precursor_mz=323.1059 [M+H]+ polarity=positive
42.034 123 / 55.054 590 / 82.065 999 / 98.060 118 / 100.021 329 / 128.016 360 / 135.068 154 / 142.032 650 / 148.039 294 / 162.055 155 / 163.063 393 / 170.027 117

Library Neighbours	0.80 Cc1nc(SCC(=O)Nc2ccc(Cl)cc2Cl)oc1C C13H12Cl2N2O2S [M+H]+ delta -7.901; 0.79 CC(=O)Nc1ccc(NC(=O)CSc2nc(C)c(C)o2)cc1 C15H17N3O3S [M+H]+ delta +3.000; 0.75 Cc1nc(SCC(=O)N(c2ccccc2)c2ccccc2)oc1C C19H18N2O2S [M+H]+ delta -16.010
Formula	C15H18N2O4S
Fragments	163.063 C9H9NO2+; 142.032 C6H8NOS+; 128.016 C5H6NOS+
Smiles	COc1ccc(NC(=O)CSc2nc(C)c(C)o2)cc1OC
Instrument	Orbitrap ID-X
Collision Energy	NCE 60%
